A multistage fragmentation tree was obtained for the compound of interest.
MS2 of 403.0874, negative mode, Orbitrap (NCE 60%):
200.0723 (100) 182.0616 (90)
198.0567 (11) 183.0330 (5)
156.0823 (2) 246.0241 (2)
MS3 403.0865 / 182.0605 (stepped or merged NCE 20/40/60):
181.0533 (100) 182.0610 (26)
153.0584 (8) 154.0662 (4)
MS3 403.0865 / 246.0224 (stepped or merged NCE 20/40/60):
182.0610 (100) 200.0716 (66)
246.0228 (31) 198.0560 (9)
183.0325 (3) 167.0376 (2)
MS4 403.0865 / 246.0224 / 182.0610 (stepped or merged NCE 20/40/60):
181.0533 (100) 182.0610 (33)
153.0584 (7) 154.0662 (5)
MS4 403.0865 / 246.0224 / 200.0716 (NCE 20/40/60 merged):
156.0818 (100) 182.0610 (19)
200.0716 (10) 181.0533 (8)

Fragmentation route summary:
C21H15N4O3S-, minus C9H7N3 gives C12H8NO3S-, minus O2S gives C12H8NO-
Ionization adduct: [M-H]-. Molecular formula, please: C21H16N4O3S. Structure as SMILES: CN1C(=O)c2cccc3c(S(=O)(=O)Nc4cc(-c5ccccc5)[nH]n4)ccc1c23.
